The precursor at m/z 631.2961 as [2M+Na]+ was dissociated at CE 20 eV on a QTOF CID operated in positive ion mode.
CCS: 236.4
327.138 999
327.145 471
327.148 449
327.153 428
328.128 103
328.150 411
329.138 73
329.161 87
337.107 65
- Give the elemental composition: C15H20N4O3
